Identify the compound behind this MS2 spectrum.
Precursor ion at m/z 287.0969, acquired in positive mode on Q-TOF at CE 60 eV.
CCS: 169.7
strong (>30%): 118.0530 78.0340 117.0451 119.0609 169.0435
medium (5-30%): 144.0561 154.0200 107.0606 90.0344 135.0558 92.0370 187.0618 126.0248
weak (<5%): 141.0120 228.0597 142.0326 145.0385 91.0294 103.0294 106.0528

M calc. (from [M+H]+): 287.0969 - 1.0073 = 286.0896 Da
Neutral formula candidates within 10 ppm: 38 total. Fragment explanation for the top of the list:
C11H15FN4O2S -1.2 ppm, 97%
C14H14N4OS +2.8 ppm, 99%
C11H18N4OS2 -9.0 ppm, 93%
Equal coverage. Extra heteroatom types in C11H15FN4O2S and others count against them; C14H14N4OS stands (+2.8 ppm, RDBE 10).
Sub-formulas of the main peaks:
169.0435 C7H9N2OS+, loss of C7H6N2
144.0561 C8H6N3+, loss of C6H9NOS
119.0609 C7H7N2+, loss of C7H8N2OS
118.0530 C7H6N2+, loss of C7H9N2OS
117.0451 C7H5N2+, loss of C7H10N2OS
Bond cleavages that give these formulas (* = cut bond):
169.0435 *C(=O)Nc1nc(CC)c(C)s1
119.0609 *c1ccc2nccn2c1
118.0530 *c1ccc2nccn2c1
117.0451 *c1ccc2nccn2c1
Everything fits N-(4-ethyl-5-methyl-1,3-thiazol-2-yl)imidazo[1,2-a]pyridine-6-carboxamide, C14H14N4OS, SMILES CCc1nc(NC(=O)c2ccc3nccn3c2)sc1C.
